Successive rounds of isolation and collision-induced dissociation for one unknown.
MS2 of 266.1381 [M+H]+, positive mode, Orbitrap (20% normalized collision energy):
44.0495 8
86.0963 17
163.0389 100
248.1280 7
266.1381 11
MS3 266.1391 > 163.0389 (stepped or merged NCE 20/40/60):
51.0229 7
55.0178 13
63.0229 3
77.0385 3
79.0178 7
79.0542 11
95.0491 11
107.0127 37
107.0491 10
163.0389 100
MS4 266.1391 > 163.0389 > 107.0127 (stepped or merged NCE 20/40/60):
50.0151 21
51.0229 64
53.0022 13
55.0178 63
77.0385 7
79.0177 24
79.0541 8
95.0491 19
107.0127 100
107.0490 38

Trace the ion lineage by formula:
C14H20NO4+ -(C5H13NO)-> C9H7O3+ -(C3H4O)-> C6H3O2+
1. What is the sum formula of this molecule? C14H19NO4
2. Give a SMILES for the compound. CC(O)CCN(C)C(=O)c1cccc2c1OCCO2
